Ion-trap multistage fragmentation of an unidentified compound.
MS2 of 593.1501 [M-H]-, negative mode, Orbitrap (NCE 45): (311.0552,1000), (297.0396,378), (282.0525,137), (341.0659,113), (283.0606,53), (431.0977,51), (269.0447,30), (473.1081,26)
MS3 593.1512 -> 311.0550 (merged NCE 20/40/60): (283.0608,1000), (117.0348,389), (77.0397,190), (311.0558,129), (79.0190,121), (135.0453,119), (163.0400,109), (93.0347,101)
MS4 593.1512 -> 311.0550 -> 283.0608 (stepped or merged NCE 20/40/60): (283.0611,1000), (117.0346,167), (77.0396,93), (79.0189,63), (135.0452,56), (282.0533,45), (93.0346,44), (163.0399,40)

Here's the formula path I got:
C27H29O15- -(C10H18O9)-> C17H11O6- -(CO)-> C16H11O5-
1. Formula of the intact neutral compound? C27H30O15
2. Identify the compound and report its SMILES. O=c1cc(-c2ccc(O)cc2)oc2cc(OC3OC(CO)C(O)C(O)C3O)c(C3OC(CO)C(O)C(O)C3O)c(O)c12
3. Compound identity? Saponarin
